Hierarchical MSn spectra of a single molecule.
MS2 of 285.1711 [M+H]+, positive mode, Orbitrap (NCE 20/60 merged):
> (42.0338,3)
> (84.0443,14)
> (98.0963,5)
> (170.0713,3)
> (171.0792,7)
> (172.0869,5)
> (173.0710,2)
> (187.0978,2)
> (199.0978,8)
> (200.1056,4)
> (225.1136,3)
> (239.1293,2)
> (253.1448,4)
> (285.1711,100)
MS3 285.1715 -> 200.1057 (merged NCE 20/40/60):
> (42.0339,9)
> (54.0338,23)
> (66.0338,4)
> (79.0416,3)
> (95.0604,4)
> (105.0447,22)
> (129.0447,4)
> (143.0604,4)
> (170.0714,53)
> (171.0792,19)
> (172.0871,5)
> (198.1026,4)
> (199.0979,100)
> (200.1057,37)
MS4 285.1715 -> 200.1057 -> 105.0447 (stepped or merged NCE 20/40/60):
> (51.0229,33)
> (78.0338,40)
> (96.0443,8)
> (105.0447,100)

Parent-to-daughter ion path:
C16H21N4O+ -(C5H9O)-> C11H12N4+ -(C5H7N2)-> C6H5N2+
1. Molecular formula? C16H20N4O
2. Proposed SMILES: Cc1cc(N2CCC(CO)CC2)nc(-c2cccnc2)n1
